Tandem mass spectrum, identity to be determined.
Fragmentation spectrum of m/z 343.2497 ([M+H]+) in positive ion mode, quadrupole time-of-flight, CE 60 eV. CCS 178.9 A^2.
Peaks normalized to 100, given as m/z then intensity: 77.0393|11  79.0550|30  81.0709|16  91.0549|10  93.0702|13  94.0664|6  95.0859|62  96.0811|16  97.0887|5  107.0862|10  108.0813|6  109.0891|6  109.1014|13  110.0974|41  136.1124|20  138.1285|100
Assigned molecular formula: C20H30N4O. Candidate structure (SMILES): C1CC2C(Nc3ccc4c(c3)CN(CC(N)=O)CC4)CCN(C)C2C1.
